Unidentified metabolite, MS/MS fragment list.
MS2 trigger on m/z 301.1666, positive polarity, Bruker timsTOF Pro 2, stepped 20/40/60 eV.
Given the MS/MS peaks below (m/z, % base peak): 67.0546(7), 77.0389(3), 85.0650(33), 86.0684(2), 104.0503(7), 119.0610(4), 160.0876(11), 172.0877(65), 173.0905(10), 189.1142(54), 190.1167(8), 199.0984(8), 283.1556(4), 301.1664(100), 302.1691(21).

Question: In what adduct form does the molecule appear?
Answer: [M+H]+
Question: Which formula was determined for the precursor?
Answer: C16H21N4O2+
Question: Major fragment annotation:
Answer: 199.0984 C11H11N4+, 189.1142 C10H13N4+, 172.0877 C10H10N3+, 160.0876 C9H10N3+, 85.0650 C5H9O+
Question: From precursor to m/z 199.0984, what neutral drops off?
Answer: C5H10O2
Question: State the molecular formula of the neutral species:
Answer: C16H20N4O2
Question: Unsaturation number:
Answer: 9
Question: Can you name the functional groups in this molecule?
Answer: amide, benzene ring
Question: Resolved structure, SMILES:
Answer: CC1CCC(C(=O)NCCc2nc(-c3ccccc3)n[nH]2)O1
Question: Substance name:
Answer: rac-(2R,5R)-5-methyl-N-[2-(3-phenyl-1H-1,2,4-triazol-5-yl)ethyl]oxolane-2-carboxamide
